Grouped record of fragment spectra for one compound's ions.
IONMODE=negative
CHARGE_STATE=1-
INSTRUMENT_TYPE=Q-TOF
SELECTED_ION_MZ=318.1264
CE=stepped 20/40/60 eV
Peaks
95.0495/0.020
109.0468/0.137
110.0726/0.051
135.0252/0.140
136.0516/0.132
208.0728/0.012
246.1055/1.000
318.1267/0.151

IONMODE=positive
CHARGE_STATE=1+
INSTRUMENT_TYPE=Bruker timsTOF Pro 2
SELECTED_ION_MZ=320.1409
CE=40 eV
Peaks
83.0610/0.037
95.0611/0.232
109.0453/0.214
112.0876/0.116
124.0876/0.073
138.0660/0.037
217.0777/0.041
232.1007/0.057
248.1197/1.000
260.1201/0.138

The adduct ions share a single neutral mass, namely 319.1337 from 318.1264 as [M-H]-; 319.1336 from 320.1409 as [M+H]+.
Question: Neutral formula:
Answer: C16H18FN3O3
Question: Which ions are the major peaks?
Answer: from the [M-H]- precursor, 246.1055 C13H13FN3O-, 136.0516 C6H6N3O-, 135.0252 C8H4FO-, 110.0726 C5H8N3-, 109.0468 C7H6F-
Question: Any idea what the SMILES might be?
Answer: c1ccc(F)cc1CC(=O)Nc1c(C)nn(CCC(=O)O)c1C
